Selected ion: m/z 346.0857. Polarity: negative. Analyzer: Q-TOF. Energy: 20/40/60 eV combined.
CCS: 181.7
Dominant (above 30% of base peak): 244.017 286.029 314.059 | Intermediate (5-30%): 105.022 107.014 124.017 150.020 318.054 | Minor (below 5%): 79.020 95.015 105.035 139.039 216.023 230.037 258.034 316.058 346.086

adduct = [M-H]-
neutral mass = 347.0924
formula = C18H18ClNO4
fragments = 314.059 C17H13ClNO3-, 286.029 C15H9ClNO3-, 244.017 C13H7ClNO2-
smiles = c1cc(C2(NC(=O)c3ccoc3CC(=O)OC)CCC2)ccc1Cl
